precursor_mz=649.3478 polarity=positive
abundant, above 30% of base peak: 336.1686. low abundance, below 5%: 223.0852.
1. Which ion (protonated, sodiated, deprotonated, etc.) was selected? [2M+Na]+
2. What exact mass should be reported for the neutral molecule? 313.1790
3. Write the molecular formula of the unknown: C18H23N3O2
4. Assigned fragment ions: 336.1686 C18H23N3NaO2+; 223.0852 C12H12N2NaO+
5. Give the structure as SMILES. Cc1cc2cc(NC(=O)CCNC(=O)C3CCCC3)ccc2[nH]1
6. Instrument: Bruker timsTOF Pro 2
7. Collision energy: 60 eV
8. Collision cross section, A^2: 257.6
